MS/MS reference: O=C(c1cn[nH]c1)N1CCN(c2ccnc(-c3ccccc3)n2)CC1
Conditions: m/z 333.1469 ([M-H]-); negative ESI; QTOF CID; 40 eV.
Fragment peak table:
peak_mz = np.array([333.148,239.130,210.103,196.088,184.088,170.073,157.077,136.051])
intensity = np.array([0.77,1.00,0.04,0.12,0.08,0.89,0.04,0.10])
label = ["C18H17N6O-","C14H15N4-","C13H12N3-","C12H10N3-","C11H10N3-","C10H8N3-","C10H9N2-","C6H6N3O-"]
Ion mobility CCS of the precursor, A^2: 193.0
